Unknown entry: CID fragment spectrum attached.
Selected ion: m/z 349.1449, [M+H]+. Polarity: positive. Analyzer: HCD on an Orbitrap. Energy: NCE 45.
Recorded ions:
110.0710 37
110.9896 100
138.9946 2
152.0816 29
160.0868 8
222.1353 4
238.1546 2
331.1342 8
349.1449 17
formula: C15H20N6O2S
smiles: n1c(CNC(=O)c2ccsc2)nc(N(C)C)nc1N1CCOCC1
